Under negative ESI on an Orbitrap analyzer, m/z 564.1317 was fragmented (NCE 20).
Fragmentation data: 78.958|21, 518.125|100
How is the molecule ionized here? [M+HCOO]-
Monoisotopic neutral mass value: 519.1344
Identify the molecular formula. C23H32Cl2NO6P
Precursor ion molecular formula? C24H33Cl2NO8P-
Major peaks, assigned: 518.125 C23H31Cl2NO6P-, 78.958 O3P-
Sum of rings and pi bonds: 8
Chemical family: Lipids and lipid-like molecules > Steroids and steroid derivatives > Estrane steroids
Functional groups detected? phosphate, carbamate, benzene ring, steroid-type tetracycle
Write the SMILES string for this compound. C(CCl)N(CCCl)C(=O)Oc1ccc2c(c1)CCC1C2CCC2(C)C(OP(=O)(O)O)CCC12
What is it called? Estramustine phosphate
